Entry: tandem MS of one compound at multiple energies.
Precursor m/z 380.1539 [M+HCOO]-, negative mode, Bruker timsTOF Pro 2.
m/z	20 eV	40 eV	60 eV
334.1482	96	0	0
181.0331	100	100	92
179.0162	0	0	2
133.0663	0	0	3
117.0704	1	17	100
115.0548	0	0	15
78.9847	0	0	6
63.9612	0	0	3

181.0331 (C9H9O2S-) is most intense at low collision energy but is overtaken by 117.0704 (C9H9-) at high collision energy.
FORMULA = C18H25NO3S
SMILES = c1cccc2c1C(C(=O)NC1C(C)CCCC1C)CCS2(=O)=O
